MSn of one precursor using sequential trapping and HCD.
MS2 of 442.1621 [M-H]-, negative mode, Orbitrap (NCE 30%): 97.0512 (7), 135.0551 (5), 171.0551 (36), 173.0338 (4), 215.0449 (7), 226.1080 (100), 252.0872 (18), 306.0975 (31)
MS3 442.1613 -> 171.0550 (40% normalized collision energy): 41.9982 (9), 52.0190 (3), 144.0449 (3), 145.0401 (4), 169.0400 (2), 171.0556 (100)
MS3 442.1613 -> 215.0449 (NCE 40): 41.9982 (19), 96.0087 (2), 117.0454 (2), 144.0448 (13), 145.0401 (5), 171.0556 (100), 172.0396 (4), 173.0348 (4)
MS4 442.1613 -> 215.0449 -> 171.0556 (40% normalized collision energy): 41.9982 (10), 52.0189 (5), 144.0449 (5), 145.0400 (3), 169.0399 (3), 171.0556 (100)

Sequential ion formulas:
C23H20N7O3- -(C15H15N2O3)-> C8H5N5-
C23H20N7O3- -(C14H15N2O)-> C9H5N5O2- -(CO2)-> C8H5N5-
Formula: C23H21N7O3
Smiles: O=C(CC1NC(=O)c2ccccc2NC1=O)Nc1n[nH]c(CCc2c[nH]c3ccccc23)n1
